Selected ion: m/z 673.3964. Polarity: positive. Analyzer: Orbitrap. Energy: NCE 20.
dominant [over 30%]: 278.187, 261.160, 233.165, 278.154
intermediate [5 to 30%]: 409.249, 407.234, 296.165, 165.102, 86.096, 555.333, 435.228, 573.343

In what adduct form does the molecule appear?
[M+H]+
State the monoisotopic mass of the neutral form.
672.3887
Anyone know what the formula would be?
C39H52N4O6
Determine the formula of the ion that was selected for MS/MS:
C39H53N4O6+
Formula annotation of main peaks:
409.249 C25H33N2O3+, 407.234 C25H31N2O3+, 296.165 C19H22NO2+, 278.187 C15H24N3O2+, 278.154 C19H20NO+, 261.160 C15H21N2O2+, 233.165 C14H21N2O+, 165.102 C9H13N2O+
Is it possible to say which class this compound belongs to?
Hybrid peptides
Molecular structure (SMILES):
CC(C)CC(NC(=O)C(Cc1ccccc1)CC(O)C(Cc1ccccc1)NC(=O)OC(C)(C)C)C(=O)NC(Cc1ccccc1)C(N)=O
